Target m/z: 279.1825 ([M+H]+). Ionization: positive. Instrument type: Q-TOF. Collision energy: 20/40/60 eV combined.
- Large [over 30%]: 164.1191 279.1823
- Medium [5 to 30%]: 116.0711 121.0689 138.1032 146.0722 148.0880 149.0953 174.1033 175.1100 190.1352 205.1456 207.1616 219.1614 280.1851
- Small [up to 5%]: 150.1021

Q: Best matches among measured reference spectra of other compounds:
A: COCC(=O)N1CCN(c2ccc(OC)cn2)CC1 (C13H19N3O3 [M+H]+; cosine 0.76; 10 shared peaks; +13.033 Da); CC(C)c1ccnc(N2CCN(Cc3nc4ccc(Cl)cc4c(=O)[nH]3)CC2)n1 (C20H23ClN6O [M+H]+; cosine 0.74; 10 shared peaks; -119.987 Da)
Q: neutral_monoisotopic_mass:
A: 278.1743
Q: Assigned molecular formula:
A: C14H22N4O2
Q: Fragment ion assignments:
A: 207.1616 C11H19N4+, 205.1456 C11H17N4+, 190.1352 C11H16N3+, 164.1191 C9H14N3+, 116.0711 C5H10NO2+
Q: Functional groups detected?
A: amide, methoxy, piperazine, pyrimidine
Q: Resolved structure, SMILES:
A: COCC(=O)N1CCN(c2nccc(C(C)C)n2)CC1
